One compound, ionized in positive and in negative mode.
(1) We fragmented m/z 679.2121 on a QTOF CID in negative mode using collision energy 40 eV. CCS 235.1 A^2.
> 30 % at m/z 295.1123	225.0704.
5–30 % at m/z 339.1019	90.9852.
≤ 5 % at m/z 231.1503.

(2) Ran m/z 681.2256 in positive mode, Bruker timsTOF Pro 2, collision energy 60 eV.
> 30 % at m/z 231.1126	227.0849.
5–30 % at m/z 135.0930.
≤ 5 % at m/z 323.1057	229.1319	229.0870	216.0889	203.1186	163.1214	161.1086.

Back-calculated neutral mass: 340.1097 from 679.2121 as [2M-H]-; 340.1092 from 681.2256 as [2M+H]+.
Top-ranked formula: C15H20N2O5S
Which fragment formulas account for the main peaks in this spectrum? from the [2M-H]- precursor, 339.1019 C15H19N2O5S-, 295.1123 C14H19N2O3S-, 231.1503 C14H19N2O-, 225.0704 C10H13N2O2S-, 90.9852 C2H3O2S-
Which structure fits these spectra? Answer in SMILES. Cc1ccc(NC(=O)C(C)(C)C(=O)O)cc1N1CCCS1(=O)=O
